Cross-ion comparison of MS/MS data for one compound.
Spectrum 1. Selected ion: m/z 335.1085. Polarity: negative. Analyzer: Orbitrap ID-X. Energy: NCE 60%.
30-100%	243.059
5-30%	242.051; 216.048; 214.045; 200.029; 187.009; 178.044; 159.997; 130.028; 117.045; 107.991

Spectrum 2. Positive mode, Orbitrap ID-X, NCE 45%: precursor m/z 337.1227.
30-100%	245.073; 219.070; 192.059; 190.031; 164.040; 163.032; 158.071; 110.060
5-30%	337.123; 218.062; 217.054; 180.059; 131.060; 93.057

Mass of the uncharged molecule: 336.1158 from 335.1085 as [M-H]-, 336.1154 from 337.1227 as [M+H]+.
formula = C17H16N6S
fragments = from the [M+H]+ precursor, 245.073 C11H11N5S+, 180.059 C8H10N3S+, 164.040 C8H8N2S+, 163.032 C8H7N2S+, 158.071 C9H8N3+
smiles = CCc1nc(Nc2cnn(Cc3ccccn3)c2)c2ccsc2n1
